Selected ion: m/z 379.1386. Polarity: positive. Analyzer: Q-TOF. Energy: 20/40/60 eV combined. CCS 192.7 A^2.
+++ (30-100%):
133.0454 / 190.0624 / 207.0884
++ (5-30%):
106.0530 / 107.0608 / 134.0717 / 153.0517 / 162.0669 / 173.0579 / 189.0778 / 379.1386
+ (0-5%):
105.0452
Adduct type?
[M+H]+
Elemental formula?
C18H17F3N4O2
Compound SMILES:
Cc1cc(C(=O)NC(C)c2ccc(C(F)(F)F)cc2)c2c(=O)[nH]n(C)c2n1
Which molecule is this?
1,6-dimethyl-3-oxo-N-{1-[4-(trifluoromethyl)phenyl]ethyl}-1H,2H,3H-pyrazolo[3,4-b]pyridine-4-carboxamide
